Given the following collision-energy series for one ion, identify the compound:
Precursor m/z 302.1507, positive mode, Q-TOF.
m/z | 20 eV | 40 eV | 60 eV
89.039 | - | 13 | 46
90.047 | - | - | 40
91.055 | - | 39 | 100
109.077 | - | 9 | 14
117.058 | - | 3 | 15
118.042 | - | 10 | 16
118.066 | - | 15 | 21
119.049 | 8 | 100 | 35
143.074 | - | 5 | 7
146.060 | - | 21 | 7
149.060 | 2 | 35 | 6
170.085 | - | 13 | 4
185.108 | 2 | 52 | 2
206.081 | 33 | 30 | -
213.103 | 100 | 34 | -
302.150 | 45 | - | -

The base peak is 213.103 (C13H13N2O+) when the collision energy is low and 91.055 (C7H7+) when it is high.
What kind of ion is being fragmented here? [M+H]+
Fragment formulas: 213.103 C13H13N2O+, 206.081 C11H12NO3+, 185.108 C12H13N2+, 170.085 C11H10N2+, 146.060 C9H8NO+, 119.049 C8H7O+, 118.066 C8H8N+, 117.058 C8H7N+
Deduce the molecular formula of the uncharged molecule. C16H19N3O3
Structure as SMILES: COC(=O)CNC(=O)c1cccc(Cn2nc(C)cc2C)c1
